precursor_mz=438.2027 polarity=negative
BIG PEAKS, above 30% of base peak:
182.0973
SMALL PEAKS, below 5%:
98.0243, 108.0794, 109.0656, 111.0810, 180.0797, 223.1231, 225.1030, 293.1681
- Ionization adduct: [M+HCOO]-
- Molecular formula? C23H27N3O3
- Tentative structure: Cc1ccc2nc(C3CC3)cc(C(=O)N3CCC(C4(C)COC(=O)N4)CC3)c2c1
- Compound: 4-[1-(2-cyclopropyl-6-methylquinoline-4-carbonyl)piperidin-4-yl]-4-methyl-1,3-oxazolidin-2-one
- MS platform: Bruker timsTOF Pro 2
- Energy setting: 60 eV
- CCS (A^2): 213.4
